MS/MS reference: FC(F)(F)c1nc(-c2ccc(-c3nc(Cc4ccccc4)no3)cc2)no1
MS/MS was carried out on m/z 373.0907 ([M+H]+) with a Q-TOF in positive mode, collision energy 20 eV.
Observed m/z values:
241.022 (1.00) | 373.091 (0.43) | 91.055 (0.40) | 134.061 (0.06)
